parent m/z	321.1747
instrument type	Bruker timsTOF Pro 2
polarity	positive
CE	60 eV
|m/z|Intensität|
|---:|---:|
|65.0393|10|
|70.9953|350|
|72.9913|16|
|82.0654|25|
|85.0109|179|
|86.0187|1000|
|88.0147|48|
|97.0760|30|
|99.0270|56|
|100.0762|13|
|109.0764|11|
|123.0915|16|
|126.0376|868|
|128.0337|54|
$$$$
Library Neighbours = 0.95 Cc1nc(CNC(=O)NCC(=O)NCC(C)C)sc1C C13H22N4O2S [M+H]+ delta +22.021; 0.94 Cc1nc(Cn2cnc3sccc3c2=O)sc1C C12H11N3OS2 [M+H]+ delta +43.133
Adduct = [M+H]+
Neutral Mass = 320.1671
Formula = C16H24N4OS
Groups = tertiary amine; morpholine; pyrazole; thiazole
Smiles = c1(C)sc(Cn2nc(C)c(C3COCCN3C)c2C)nc1C
